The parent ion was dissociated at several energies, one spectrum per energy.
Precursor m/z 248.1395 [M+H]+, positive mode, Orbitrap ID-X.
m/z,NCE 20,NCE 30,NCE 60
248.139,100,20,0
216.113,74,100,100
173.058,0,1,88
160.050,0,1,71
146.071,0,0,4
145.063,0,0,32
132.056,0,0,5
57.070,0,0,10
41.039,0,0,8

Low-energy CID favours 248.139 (C13H18N3O2+), whereas high-energy CID favours 216.113 (C12H14N3O+).
Major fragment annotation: 216.113 C12H14N3O+, 173.058 C9H7N3O+, 160.050 C8H6N3O+, 145.063 C8H7N3+, 57.070 C4H9+
Predicted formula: C13H17N3O2
What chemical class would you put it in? Benzimidazoles / 2-benzimidazolylcarbamic acid esters
What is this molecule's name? Parbendazole
SMILES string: CCCCc1ccc2nc(NC(=O)OC)[nH]c2c1
